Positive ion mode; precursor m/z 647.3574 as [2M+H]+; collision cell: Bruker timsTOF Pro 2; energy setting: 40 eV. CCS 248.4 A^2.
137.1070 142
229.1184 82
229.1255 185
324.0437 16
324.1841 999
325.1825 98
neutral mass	323.1746
formula	C18H21N5O
rdbe	11
groups	amide, benzene ring, pyrazole
smiles	C(C)C(NC(=O)c1c[nH]nc1-c1ccccc1)c1cnn(CC)c1
